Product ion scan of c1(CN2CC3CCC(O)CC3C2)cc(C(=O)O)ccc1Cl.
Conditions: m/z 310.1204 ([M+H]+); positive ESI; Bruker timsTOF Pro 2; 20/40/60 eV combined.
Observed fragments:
{310.1212, 100} = C16H21ClNO3+
{292.1106, 9} = C16H19ClNO2+
{169.0058, 83} = C8H6ClO2+
{141.0108, 14} = C7H6ClO+
{125.0160, 2} = C7H6Cl+
{123.0003, 4} = C7H4Cl+
{122.0970, 3} = C8H12N+
{113.0159, 3} = C6H6Cl+
{95.0861, 4} = C7H11+
{77.0396, 9} = C6H5+
CCS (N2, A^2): 172.0
